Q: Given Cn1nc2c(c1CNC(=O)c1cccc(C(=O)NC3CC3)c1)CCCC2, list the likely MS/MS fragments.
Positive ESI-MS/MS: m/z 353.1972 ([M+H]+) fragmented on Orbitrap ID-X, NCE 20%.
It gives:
-----
353.197;100
137.107;81
149.107;78
147.091;10
135.091;8
-----
